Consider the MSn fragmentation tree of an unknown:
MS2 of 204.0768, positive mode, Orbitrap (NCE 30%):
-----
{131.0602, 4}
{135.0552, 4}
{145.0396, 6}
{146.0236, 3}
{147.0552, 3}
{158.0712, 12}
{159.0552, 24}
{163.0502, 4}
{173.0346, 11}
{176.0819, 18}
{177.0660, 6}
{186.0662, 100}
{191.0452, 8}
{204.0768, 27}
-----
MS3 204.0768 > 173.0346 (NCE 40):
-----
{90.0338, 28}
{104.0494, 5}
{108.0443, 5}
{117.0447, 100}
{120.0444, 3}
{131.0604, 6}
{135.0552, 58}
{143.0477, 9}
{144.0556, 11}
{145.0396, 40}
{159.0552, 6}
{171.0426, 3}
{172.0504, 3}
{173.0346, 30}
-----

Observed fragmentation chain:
C10H10N3O2+ -(CH5N)-> C9H5N2O2+
{"adduct": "[M+H]+", "formula": "C10H9N3O2", "smiles": "Cn1cc(-c2ncccc2C(=O)O)cn1"}
